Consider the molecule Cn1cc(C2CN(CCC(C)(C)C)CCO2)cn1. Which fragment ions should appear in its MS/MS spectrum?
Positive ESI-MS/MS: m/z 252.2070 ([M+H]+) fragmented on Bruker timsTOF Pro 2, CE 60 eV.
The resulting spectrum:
67.0417|113 (C4H5N+), 80.0500|422 (C5H6N+), 81.0451|254 (C4H5N2+), 82.0525|148 (C4H6N2+), 83.0604|135 (C4H7N2+), 95.0610|999 (C5H7N2+), 107.0609|477 (C6H7N2+), 109.0764|331 (C6H9N2+), 121.0645|114, 122.0726|201 (C6H8N3+), 123.0799|156 (C8H11O+), 136.0869|190 (C7H10N3+)
